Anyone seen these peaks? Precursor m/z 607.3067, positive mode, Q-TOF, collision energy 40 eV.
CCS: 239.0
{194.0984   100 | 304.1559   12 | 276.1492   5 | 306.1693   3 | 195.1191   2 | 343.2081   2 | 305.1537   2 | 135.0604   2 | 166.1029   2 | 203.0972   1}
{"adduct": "[2M+H]+", "formula": "C15H18FN5O", "smiles": "n1nnn(C2CC2)c1CN1CCOC(c2ccc(F)cc2)C1"}
